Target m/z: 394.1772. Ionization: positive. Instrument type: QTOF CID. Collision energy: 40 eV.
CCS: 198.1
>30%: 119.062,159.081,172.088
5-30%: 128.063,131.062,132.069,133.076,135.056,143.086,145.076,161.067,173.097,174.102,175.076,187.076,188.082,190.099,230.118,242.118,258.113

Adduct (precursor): [M+H]+. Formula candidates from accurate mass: C12H27ClF3N7S (+2.5 ppm), C22H23N3O4 (+2.7 ppm), C15H31F3NO3PS (-3.8 ppm); 95 CHNOPSFCl formulas within 10 ppm. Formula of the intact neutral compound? C22H23N3O4. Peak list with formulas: 172.088 C10H10N3+, 159.081 C11H11O+, 119.062 C7H7N2+. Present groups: tertiary amine; aniline nitrogen; nitro; benzene ring; piperazine. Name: 7-ethyl-4-{[4-(2-nitrophenyl)piperazin-1-yl]methyl}-2H-chromen-2-one. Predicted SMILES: CCc1ccc2c(CN3CCN(c4ccccc4[N+](=O)[O-])CC3)cc(=O)oc2c1.
